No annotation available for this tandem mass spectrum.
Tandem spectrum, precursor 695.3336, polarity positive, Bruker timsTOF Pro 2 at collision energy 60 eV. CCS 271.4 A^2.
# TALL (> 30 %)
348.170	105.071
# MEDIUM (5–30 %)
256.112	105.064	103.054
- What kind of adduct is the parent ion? [2M+H]+
- What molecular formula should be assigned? C21H21N3O2
- Functional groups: amide, aniline nitrogen, benzene ring, pyridine
- Canonical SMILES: Cc1cc(=O)[nH]cc1C(=O)Nc1ccc(NCCc2ccccc2)cc1
